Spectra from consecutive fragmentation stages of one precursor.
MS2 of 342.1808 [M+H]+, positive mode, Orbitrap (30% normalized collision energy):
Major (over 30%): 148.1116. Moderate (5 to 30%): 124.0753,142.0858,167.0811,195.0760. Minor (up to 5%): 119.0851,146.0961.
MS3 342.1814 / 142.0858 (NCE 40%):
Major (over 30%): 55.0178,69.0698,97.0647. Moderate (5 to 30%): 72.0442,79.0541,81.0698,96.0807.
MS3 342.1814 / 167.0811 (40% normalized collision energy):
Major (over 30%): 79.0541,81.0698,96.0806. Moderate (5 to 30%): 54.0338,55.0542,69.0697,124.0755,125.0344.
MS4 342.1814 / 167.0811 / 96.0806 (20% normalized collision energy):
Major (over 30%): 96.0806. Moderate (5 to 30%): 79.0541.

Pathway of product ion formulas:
C19H24N3O3+, minus C12H12N2O gives C7H12NO2+
C19H24N3O3+, minus C11H13NO gives C8H11N2O2+, minus C2HNO2 gives C6H10N+
formula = C19H23N3O3
smiles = Cc1cccc2c1CCN(C(=O)C1CCC3(CC1)NC(=O)NC3=O)C2
